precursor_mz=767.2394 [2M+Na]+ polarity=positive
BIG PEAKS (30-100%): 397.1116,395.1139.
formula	C20H21ClN2O3
instrument	Bruker timsTOF Pro 2
collision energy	20/40/60 eV combined
ccs	258.9
